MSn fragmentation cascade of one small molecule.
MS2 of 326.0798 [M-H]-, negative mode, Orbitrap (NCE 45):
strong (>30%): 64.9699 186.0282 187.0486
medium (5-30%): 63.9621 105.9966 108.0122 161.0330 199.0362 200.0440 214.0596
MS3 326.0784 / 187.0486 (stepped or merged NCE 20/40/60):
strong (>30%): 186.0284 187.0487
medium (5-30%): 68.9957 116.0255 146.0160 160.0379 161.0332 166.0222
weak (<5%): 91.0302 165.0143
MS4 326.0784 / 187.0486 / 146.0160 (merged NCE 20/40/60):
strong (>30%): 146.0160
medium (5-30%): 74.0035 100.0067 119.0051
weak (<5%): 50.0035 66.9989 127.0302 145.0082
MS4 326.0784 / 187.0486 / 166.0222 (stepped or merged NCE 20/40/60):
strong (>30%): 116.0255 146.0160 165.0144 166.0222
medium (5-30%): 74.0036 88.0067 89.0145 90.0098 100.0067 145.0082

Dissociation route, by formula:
C11H15F3N3O3S-, minus C3H9NO3S gives C8H6F3N2-
What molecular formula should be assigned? C11H16F3N3O3S
Structure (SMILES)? CCNS(=O)(=O)c1ccc(C(F)(F)F)nc1NCCOC
